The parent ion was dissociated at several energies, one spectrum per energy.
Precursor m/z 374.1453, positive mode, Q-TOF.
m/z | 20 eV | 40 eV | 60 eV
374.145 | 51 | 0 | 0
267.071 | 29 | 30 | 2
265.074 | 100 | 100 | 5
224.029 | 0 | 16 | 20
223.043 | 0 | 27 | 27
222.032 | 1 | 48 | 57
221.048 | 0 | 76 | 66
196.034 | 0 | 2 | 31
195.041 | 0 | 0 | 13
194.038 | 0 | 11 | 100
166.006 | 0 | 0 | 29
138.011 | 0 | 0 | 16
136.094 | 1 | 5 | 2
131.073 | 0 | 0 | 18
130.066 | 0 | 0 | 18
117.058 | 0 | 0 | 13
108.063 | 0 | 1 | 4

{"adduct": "[M+H]+", "formula": "C17H22ClF2N3O2", "smiles": "CCN(CCNC(=O)c1cc(N2CCCC2=O)ccc1Cl)CC(F)F", "name": "2-chloro-N-{2-[(2,2-difluoroethyl)(ethyl)amino]ethyl}-5-(2-oxopyrrolidin-1-yl)benzamide"}
